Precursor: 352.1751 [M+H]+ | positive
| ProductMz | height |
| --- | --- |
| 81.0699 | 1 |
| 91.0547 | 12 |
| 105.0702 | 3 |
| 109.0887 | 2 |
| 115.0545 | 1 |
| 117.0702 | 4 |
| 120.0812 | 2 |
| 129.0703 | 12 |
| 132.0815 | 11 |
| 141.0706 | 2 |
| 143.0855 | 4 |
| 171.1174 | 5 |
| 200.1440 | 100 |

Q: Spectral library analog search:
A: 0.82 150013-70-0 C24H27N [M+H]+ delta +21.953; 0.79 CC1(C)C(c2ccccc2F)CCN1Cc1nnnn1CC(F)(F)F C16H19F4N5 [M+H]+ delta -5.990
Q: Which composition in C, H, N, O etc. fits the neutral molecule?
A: C17H20F3N5
Q: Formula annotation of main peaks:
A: 200.1440 C14H18N+; 129.0703 C10H9+; 91.0547 C7H7+
Q: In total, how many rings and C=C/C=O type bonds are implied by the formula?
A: 9
Q: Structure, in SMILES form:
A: FC(F)(F)Cn1nnnc1CN1CC(c2ccccc2)C2CCCC21
Q: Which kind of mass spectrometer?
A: Bruker timsTOF Pro 2
Q: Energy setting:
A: 40 eV
Q: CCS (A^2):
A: 181.6
